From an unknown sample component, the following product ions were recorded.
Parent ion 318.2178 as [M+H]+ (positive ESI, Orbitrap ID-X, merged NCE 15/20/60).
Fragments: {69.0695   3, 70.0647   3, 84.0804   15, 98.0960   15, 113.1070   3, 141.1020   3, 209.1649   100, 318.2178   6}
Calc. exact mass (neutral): 317.2103. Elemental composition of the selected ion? C18H28N3O2+. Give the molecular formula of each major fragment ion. 209.1649 C12H21N2O+, 98.0960 C6H12N+, 84.0804 C5H10N+. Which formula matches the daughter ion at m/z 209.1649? C12H21N2O+. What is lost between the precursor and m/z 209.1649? C6H7NO. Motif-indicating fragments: 84.0804 = tetrahydropyridinium (piperidine type). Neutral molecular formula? C18H27N3O2. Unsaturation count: 7. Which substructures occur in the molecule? lactam, tertiary amine, pyridine, piperidine. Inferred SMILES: Cc1cccnc1OCC1CCN(C2CCCCNC2=O)CC1.
